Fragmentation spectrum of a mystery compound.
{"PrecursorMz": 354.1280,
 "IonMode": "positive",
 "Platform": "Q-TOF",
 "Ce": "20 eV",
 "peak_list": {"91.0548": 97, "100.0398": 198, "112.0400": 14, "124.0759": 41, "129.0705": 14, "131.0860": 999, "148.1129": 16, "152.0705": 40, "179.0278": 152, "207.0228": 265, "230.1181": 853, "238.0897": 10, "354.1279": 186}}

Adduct [M+H]+ -> M = 354.1280 - 1.0073 = 353.1207 Da
My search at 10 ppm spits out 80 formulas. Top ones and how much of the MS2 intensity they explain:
C16H20FN3O3S -0.6 ppm, 100%
C19H19N3O2S +2.6 ppm, 100%
C18H21ClFNO3 +3.7 ppm, 100%
C17H21FNO4P +4.2 ppm, 100%
Tied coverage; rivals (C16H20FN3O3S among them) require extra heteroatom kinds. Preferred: C19H19N3O2S, +2.6 ppm, RDBE 12.
Going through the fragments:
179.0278 C8H7N2OS+, loss of C11H13NO
131.0860 C10H11+, loss of C9H9N3O2S
124.0759 C7H10NO+, loss of C12H10N2OS
91.0548 C7H7+, loss of C12H13N3O2S; benzyl/tropylium
Final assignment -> 1-(2-benzylazetidin-1-yl)-3-[3-(thiophen-2-yl)-1,2,4-oxadiazol-5-yl]propan-1-one, C19H19N3O2S, O=C(CCc1nc(-c2cccs2)no1)N1CCC1Cc1ccccc1
